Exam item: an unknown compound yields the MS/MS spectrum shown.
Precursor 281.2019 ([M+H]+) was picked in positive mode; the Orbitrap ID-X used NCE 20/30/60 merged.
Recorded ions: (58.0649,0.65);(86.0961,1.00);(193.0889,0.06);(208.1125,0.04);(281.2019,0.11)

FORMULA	C19H24N2
NAME	imipramine
SMILES	CN(C)CCCN1c2ccccc2CCc2ccccc21
